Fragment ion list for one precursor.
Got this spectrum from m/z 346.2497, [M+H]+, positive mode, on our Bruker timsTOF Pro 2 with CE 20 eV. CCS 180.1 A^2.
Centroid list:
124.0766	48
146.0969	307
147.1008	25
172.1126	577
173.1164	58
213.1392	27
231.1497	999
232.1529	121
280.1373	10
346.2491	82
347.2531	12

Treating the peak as [M+H]+ leaves a neutral of 346.2497 - 1.0073 = 345.2424 Da.
Even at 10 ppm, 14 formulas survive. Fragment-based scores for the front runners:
C20H31N3O2 +2.3 ppm, 93%
C10H29F2N9O2 +3.5 ppm, 75%
C15H32ClN7 +4.8 ppm, 46%
C13H28FN9O +6.8 ppm, 49%
Result: C20H31N3O2 explains the most MS/MS signal at +2.3 ppm, RDBE 7.
Can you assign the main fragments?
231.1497 C14H19N2O+, loss of C6H13NO
172.1126 C12H14N+, loss of C8H18N2O2
146.0969 C10H12N+, loss of C10H20N2O2
124.0766 C7H10NO+, loss of C13H22N2O
Parts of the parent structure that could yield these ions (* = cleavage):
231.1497 *Cc1ccccc1NC1CCN(C(C)=O)CC1
124.0766 *C1CCN(C(C)=O)CC1
Match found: C20H31N3O2 / CC(=O)N1CCC(Nc2ccccc2CN2CC(C)OC(C)C2)CC1
